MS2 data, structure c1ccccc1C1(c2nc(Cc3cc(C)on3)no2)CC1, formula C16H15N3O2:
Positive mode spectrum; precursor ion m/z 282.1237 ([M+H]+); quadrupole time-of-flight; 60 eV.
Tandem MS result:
+ <5%: 89.0389	128.0619
++ 5-30%: 117.0704
+++ >30%: 115.0545	91.0546
Ion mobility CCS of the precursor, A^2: 163.2
